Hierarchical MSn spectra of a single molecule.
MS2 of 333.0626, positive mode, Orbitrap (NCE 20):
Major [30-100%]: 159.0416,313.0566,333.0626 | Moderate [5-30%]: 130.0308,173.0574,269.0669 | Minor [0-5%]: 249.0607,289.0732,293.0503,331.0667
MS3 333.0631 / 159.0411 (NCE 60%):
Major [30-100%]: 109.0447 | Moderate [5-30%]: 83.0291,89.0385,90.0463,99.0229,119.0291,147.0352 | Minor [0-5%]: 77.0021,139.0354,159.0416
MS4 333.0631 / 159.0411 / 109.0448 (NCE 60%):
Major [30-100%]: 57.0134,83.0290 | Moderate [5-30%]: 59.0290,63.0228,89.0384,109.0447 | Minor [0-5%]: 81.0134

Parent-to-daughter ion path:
C12H12F3N4O2S+, minus C4H6N4O2S gives C8H6F3+, minus CF2 gives C7H6F+
1. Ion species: [M+H]+
2. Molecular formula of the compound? C12H11F3N4O2S
3. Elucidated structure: COC(=O)Nc1nc(SCc2cccc(C(F)(F)F)c2)n[nH]1
4. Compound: methyl 5-{[3-(trifluoromethyl)benzyl]sulfanyl}-4H-1,2,4-triazol-3-ylcarbamate
